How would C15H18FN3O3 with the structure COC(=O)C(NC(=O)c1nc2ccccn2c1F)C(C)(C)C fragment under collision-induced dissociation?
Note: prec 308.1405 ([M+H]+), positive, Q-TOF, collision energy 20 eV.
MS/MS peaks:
# large, above 30% of base peak
248.120 [C13H15FN3O+]
# medium, 5-30%
308.141 [C15H19FN3O3+] / 180.057 [C8H7FN3O+] / 163.031 [C8H4FN2O+]
# small, below 5%
170.038 / 186.032
